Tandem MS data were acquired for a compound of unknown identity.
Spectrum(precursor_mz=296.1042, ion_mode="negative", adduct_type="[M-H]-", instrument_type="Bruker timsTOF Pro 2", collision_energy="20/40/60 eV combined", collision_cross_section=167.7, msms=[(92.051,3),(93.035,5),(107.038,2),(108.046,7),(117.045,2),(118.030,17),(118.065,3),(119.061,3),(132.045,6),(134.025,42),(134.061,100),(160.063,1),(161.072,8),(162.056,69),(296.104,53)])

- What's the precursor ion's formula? C16H14N3O3-
- Formula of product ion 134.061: C8H8NO-
- Which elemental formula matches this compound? C16H15N3O3
- How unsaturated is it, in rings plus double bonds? 11
- Tentative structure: CC(C(=O)NCc1cccnc1)n1c(=O)oc2ccccc21
- Chemical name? 2-(2-oxo-2,3-dihydro-1,3-benzoxazol-3-yl)-N-[(pyridin-3-yl)methyl]propanamide
